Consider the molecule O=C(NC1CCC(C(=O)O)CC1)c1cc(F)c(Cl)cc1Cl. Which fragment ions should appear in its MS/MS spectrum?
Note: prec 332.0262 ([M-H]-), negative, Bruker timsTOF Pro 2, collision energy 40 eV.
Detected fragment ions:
96.0451, 2 <C5H6NO-> | 124.0766, 32 <C7H10NO-> | 124.0800, 5 | 125.0611, 7 <C7H9O2-> | 128.9902, 2 <C6H3ClF-> | 162.9530, 12 <C6H2Cl2F-> | 168.0665, 100 <C8H10NO3->
